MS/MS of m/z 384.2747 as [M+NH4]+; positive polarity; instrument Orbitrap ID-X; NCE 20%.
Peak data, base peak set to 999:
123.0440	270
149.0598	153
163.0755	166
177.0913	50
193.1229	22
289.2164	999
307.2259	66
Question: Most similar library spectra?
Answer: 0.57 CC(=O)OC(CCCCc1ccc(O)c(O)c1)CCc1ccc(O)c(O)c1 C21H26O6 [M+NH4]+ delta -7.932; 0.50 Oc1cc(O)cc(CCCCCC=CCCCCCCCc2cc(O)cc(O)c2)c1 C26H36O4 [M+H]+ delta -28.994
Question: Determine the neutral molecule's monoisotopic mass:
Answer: 366.2406
Question: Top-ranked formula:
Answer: C21H34O5
Question: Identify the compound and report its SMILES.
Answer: CC(=O)OC(CCCCCCCCCC(C)O)Cc1cc(O)cc(O)c1
